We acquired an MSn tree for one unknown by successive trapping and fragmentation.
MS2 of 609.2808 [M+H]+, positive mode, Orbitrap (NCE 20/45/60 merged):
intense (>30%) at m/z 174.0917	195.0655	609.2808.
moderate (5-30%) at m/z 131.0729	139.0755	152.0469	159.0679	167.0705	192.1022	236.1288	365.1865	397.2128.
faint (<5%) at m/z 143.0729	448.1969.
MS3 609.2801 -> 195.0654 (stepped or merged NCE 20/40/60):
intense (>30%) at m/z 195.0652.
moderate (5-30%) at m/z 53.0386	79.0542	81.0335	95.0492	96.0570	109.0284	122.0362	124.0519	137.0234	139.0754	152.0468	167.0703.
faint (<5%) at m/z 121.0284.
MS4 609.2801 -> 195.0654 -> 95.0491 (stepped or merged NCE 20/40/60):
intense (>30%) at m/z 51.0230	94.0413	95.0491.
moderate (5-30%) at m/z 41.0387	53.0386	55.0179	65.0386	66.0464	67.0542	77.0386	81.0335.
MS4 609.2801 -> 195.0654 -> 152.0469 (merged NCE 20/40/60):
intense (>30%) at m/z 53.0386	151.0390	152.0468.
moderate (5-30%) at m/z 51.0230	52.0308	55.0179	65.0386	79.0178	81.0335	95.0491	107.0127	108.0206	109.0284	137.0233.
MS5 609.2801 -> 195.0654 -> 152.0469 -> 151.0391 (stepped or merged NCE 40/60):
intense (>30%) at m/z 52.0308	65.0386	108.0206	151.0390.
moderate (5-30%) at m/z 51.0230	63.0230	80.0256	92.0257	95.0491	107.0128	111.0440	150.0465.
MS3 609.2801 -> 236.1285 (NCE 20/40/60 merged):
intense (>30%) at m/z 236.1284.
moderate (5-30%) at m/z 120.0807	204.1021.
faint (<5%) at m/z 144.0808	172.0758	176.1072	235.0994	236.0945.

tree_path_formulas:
C33H41N2O9+ -(C23H30N2O5)-> C10H11O4+ -(C4H4O3)-> C6H7O+
C33H41N2O9+ -(C23H30N2O5)-> C10H11O4+ -(C2H3O)-> C8H8O3+ -(H)-> C8H7O3+
C33H41N2O9+ -(C20H23NO6)-> C13H18NO3+
Provide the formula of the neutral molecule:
C33H40N2O9
Any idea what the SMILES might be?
COC(=O)C1C2CC3c4[nH]c5cc(OC)ccc5c4CCN3CC2CC(OC(=O)c2cc(OC)c(OC)c(OC)c2)C1OC
Putative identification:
reserpine
